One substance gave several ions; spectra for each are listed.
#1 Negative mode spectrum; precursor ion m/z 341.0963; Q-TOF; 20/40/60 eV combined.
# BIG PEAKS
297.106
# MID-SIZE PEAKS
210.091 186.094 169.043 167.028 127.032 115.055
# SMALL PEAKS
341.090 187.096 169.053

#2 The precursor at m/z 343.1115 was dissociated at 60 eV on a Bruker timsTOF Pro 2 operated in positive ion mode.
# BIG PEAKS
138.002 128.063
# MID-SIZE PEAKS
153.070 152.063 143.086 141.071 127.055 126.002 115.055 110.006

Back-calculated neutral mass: 342.1036 from 341.0963 as [M-H]-; 342.1042 from 343.1115 as [M+H]+.
FORMULA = C18H18N2O3S
FRAGMENTS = from the [M-H]- precursor, 297.106 C17H17N2OS-; 169.043 C7H9N2OS-; 167.028 C7H7N2OS-; 127.032 C5H7N2S-; 115.055 C9H7-
SMILES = O=C(O)c1csc(CCNC(=O)C2CC23CCc2ccccc23)n1
